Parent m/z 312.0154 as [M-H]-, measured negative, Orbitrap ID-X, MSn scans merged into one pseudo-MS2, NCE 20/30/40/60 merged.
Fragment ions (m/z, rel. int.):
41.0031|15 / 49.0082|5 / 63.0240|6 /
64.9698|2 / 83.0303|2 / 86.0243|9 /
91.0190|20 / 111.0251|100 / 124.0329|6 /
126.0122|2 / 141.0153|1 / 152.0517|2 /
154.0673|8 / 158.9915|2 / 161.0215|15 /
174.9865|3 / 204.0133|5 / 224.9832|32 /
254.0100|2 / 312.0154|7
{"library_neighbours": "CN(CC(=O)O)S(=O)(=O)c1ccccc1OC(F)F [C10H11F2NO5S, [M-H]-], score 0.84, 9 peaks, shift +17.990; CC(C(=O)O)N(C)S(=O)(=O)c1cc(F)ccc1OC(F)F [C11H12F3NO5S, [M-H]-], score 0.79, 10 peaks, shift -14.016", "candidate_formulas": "C8H12F5NO2S2 (-0.9 ppm), C8H13ClN3O6P (-1.2 ppm), C11H12ClN5S2 (+1.3 ppm), C10H10F3NO5S (-1.6 ppm); 36 CHNOPSFCl formulas within 5 ppm", "formula": "C10H10F3NO5S", "smiles": "CN(CC(=O)O)S(=O)(=O)c1cc(F)ccc1OC(F)F"}
